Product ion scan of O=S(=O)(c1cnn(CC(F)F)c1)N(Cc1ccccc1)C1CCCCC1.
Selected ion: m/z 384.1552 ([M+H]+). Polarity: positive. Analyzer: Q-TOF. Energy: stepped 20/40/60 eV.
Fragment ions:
(384.1558, 18)  (302.0770, 5)  (224.0303, 6)  (223.1045, 13)  (195.0038, 10)  (91.0545, 100)
Collision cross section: 190.9
